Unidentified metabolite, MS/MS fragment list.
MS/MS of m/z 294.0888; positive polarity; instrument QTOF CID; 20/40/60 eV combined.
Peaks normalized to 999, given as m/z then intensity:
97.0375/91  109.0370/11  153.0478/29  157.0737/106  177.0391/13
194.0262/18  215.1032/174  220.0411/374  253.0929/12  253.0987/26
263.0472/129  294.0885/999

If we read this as [M+Na]+, the neutral should be 294.0888 - 22.9892 = 271.0996 Da.
26 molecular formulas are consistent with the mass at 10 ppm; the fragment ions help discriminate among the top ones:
C9H11F2N7O +1.0 ppm, 78%
C11H17N3O3S +1.9 ppm, 96%
C8H18FN3O4S -2.3 ppm, 82%
C6H12F3N7O2 -3.2 ppm, 77%
The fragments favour C11H17N3O3S (+1.9 ppm; RDBE 5).
My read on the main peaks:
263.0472 C10H12N2NaO3S+, loss of methylamine (CH5N)
220.0411 C9H11NNaO2S+, loss of C2H6N2O
215.1032 C10H14N3NaO+, loss of CH3O2S
157.0737 C8H10N2Na+, loss of C3H7NO3S
97.0375 C2H6N2NaO+, loss of C9H11NO2S
Fragment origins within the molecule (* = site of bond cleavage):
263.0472 *C(=O)NC(C)c1ccccc1NS(C)(=O)=O
220.0411 *C(C)c1ccccc1NS(C)(=O)=O
215.1032 *Nc1ccccc1C(C)NC(=O)NC
157.0737 *Nc1ccccc1C(C)N*
Our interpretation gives 1-[1-(2-methanesulfonamidophenyl)ethyl]-3-methylurea (C11H17N3O3S): CNC(=O)NC(C)c1ccccc1NS(C)(=O)=O
